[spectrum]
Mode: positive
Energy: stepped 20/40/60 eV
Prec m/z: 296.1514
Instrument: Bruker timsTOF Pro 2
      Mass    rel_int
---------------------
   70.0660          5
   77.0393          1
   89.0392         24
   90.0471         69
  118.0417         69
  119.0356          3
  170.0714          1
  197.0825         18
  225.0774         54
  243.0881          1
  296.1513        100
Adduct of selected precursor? [M+H]+
Chemical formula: C16H17N5O
Elucidated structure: N#Cc1cnn(C(=O)c2ccc(CN3CCCC3)cc2)c1N
